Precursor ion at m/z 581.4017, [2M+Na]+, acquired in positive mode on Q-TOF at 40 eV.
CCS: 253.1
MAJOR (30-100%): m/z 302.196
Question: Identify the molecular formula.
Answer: C14H25N5O
Question: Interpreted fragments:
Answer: 302.196 C14H25N5NaO+
